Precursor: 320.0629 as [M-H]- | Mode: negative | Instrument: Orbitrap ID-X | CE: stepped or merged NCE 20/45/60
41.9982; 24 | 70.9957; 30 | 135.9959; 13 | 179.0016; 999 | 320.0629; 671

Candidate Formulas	C15H16ClN3OS (-0.3 ppm), C9H15ClF3N3O4 (-0.4 ppm), C13H18ClFNO3P (+1.5 ppm), C10H19ClF2NO4P (-2.0 ppm), C8H7F4N9O (-2.5 ppm); 32 CHNOPSFCl formulas within 5 ppm
Formula	C15H16ClN3OS
Smiles	C1CCCC(c2nnc(NC(=O)c3ccc(Cl)cc3)s2)C1
